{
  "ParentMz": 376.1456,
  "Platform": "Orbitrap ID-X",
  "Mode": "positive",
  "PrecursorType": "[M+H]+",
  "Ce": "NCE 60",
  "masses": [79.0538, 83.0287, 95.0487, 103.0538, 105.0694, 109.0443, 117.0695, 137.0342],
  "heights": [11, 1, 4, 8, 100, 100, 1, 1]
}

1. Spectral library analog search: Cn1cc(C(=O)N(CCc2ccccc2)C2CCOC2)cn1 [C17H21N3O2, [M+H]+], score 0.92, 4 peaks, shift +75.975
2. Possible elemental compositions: C22H18FN3O2 (0.0 ppm), C13H21N5O8 (-1.8 ppm), C25H17N3O (+3.1 ppm), C10H21F3N7O3P (-3.3 ppm), C17H21N5O3S (+4.8 ppm); 52 CHNOPSFCl formulas within 5 ppm
3. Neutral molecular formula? C22H18FN3O2
4. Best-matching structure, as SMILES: O=c1c2ncccc2n(Cc2ccccc2F)c(=O)n1CCc1ccccc1
